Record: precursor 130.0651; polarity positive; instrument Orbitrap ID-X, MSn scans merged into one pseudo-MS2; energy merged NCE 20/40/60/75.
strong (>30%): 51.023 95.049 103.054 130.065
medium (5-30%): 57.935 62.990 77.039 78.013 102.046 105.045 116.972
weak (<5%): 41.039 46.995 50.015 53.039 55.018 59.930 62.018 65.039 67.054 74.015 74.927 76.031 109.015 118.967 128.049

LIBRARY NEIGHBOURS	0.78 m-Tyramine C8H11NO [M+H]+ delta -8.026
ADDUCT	[M+H]+
FORMULA	C9H7N
NP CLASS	Alkaloids / Tyrosine alkaloids
GROUPS	benzene ring; pyridine
SMILES	c1ccc2cnccc2c1
NAME	Isoquinoline
